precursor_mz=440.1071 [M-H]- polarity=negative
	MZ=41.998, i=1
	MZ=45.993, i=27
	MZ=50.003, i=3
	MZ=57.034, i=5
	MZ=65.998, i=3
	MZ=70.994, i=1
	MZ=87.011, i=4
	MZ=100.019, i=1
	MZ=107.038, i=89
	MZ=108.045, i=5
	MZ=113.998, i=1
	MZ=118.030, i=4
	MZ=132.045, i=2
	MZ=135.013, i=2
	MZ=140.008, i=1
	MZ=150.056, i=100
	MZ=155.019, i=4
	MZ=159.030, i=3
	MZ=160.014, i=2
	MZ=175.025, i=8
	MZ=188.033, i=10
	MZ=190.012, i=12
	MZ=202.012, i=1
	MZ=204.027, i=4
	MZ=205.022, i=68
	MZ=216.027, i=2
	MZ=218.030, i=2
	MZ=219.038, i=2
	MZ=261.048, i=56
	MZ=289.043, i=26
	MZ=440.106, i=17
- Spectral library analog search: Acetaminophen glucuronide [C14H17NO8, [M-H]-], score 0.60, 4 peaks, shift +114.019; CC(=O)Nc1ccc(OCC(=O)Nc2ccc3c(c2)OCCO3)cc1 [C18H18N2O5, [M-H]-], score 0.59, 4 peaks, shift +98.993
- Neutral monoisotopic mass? 441.1148
- Which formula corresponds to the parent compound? C19H18F3N3O6
- Chemical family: Anilides
- functional_groups: amide, alcohol, nitro, benzene ring, trifluoromethyl
- Annotated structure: CC(=O)Nc1ccc(OCC(C)(O)C(=O)Nc2ccc([N+](=O)[O-])c(C(F)(F)F)c2)cc1
- State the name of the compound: Andarine
- Instrument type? Orbitrap ID-X, MSn scans merged into one pseudo-MS2
- Which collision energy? merged NCE 20/30/40/60
